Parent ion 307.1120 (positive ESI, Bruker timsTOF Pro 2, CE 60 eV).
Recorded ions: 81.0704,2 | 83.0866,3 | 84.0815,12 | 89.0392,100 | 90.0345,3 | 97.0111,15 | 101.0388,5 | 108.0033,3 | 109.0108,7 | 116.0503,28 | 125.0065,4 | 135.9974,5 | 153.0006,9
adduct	[M+H]+
neutral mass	306.1038
precursor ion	C15H19N2O3S+
fragments	153.0006 C7H5O2S+, 125.0065 C6H5OS+, 116.0503 C8H6N+, 97.0111 C5H5S+, 84.0815 C5H10N+
formula	C15H18N2O3S
rdbe	8
groups	sulfonamide, benzene ring, pyrrolidine
smiles	CC1(C)CCCN1S(=O)(=O)c1ccccc1-c1ccno1
